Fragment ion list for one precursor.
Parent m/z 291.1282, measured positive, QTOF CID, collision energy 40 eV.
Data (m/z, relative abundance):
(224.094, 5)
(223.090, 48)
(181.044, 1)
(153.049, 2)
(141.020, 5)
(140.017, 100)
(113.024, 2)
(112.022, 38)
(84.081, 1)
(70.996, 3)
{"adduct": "[M+H]+", "neutral_mass": "290.1201", "precursor_ion": "C14H19N4OS+", "formula": "C14H18N4OS", "rdbe": "8", "groups": "amide, pyrrolidine, pyrazole, thiazole", "smiles": "Cc1nc(C)c(C(=O)N2CCCC2Cn2cccn2)s1"}
